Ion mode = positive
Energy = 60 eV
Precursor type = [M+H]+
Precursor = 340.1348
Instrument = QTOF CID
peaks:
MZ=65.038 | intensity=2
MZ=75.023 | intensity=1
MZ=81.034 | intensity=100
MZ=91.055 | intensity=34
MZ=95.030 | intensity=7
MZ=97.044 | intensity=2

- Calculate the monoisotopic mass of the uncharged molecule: 339.1271
- Candidate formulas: C20H18FNO3 (+1.3 ppm), C10H16F3N7O3 (+2.5 ppm), C16H14FN7O (+9.3 ppm); 56 CHNOPSFCl formulas within 10 ppm
- Proposed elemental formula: C20H18FNO3
- Proposed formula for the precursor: C20H19FNO3+
- What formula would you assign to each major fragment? 95.030 C6H4F+; 91.055 C7H7+; 81.034 C5H5O+
- What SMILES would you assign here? O=C(COc1ccc(F)cc1)N(Cc1ccccc1)Cc1ccco1
- Identify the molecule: N-benzyl-2-(4-fluorophenoxy)-N-[(furan-2-yl)methyl]acetamide
